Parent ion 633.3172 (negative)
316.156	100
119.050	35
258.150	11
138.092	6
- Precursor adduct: [2M-H]-
- Write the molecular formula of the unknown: C18H23NO4
- Give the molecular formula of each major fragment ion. 316.156 C18H22NO4-, 258.150 C16H20NO2-, 138.092 C8H12NO-, 119.050 C8H7O-
- Does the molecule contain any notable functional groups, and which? carboxylic acid, amide, benzene ring
- SMILES: CC(NC(=O)C1CCC=CCC1)c1ccc(OCC(=O)O)cc1
- Instrument: Bruker timsTOF Pro 2
- CE: stepped 20/40/60 eV
- Collision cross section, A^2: 256.7
